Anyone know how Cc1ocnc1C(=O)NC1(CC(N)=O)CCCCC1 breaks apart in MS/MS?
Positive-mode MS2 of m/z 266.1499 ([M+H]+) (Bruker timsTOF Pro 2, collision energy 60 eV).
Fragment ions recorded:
| m/z | rel. int. | ion |
|---|---|---|
| 67.053 | 5 | C5H7+ |
| 68.013 | 32 | C3H2NO+ |
| 77.039 | 14 | C6H5+ |
| 79.056 | 37 | C6H7+ |
| 81.035 | 6 | C5H5O+ |
| 81.043 | 5 | C4H5N2+ |
| 81.070 | 28 | C6H9+ |
| 93.072 | 5 |  |
| 95.084 | 9 | C7H11+ |
| 98.097 | 5 | C6H12N+ |
| 110.024 | 100 | C5H4NO2+ |
Collision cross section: 158.3
